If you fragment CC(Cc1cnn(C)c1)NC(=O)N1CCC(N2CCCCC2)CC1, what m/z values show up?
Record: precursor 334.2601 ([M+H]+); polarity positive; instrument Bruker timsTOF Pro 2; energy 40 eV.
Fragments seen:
195.1496, 15%; 169.1702, 11%; 167.1183, 78%; 166.0979, 100%; 150.1279, 3%; 124.1126, 57%; 123.0922, 36%; 112.0764, 5%; 110.0608, 5%; 98.0975, 3%; 95.0611, 13%; 86.0972, 23%; 84.0816, 76%; 82.0659, 2%
CCS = 174.1
